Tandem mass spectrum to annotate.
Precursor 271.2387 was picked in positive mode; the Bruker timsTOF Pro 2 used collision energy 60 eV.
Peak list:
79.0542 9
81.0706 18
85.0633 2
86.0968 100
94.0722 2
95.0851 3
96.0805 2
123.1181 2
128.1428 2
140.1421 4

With [M+H]+ as the ion type, we get M = 271.2387 - 1.0073 = 270.2314.
C15H30N2O2 is the only composition matching at 10 ppm (delta +2.6 ppm, RDBE 2).
Can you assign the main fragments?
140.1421 C9H18N+, loss of C6H13NO2
86.0968 C5H12N+, loss of C10H19NO2
81.0706 C6H9+, loss of C9H22N2O2
79.0542 C6H7+, loss of C9H24N2O2
Each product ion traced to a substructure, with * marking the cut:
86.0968 *CN(C)C(C)C
Output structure C(NC(=O)CN(C)C(C)C)C1CCOC1C(C)(C)C, formula C15H30N2O2.
